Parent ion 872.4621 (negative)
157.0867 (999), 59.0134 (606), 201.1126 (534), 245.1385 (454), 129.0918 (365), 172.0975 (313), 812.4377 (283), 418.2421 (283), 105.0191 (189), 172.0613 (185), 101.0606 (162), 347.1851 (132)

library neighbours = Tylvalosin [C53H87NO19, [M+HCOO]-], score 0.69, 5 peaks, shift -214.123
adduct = [M+HCOO]-
neutral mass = 827.4667
formula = C42H69NO15
fragments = 201.1126 C10H17O4-, 157.0867 C8H13O3-, 59.0134 C2H3O2-
class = Carbohydrates and carbohydrate conjugates
groups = ester; lactone; aldehyde; alcohol; methoxy; tertiary amine
smiles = COC1C(OC(C)=O)CC(=O)OC(C)CC=CC=CC(O)C(C)CC(CC=O)C1OC1OC(C)C(OC2CC(C)(O)C(OC(=O)CC(C)C)C(C)O2)C(N(C)C)C1O
name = josamycin
instrument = Orbitrap ID-X
collision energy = merged NCE 15/20/60
